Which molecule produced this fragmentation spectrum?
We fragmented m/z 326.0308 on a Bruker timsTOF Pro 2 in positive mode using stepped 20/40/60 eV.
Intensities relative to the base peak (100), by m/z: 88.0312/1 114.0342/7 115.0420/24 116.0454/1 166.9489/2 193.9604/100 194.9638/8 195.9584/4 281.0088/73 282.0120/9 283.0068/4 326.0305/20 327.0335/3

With [M+H]+ as the ion type, we get M = 326.0308 - 1.0073 = 325.0235.
The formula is C13H13BrFN3O (+2.8 ppm, RDBE 8).
Fragment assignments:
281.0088 C12H11BrFN2+, loss of formamide (or NH3 + CO) (CH3NO)
193.9604 C8H5BrN+, loss of C5H9FN2O
115.0420 C8H5N+, loss of C5H9BrFN2O
114.0342 C8H4N+, loss of C5H10BrFN2O
Suggested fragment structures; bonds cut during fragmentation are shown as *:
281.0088 *C1CC(F)CN1Cc1cc(C#N)ccc1Br
193.9604 *Cc1cc(C#N)ccc1Br
115.0420 *Cc1cc(C#N)ccc1*
114.0342 *Cc1cc(C#N)ccc1*
Spectrum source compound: N#Cc1ccc(Br)c(CN2CC(F)CC2C(N)=O)c1, C13H13BrFN3O.
